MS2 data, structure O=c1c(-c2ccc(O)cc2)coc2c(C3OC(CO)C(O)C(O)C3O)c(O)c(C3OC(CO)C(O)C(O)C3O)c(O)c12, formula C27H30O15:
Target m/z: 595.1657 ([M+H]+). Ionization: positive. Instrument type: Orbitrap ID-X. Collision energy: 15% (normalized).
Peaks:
over 30%: 457.113 475.124 | 5 to 30%: 355.081 379.080 409.092 427.104 439.104 481.114 511.124 523.125 541.134 559.145 577.157 595.167 | up to 5%: 421.092
